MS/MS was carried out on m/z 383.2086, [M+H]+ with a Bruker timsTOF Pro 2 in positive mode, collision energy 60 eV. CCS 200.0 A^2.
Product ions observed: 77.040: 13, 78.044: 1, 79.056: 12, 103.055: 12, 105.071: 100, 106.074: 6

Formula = C21H26N4O3
Smiles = Cc1ccccc1CN1CCOC(c2noc(C(C)c3c(C)noc3C)n2)C1
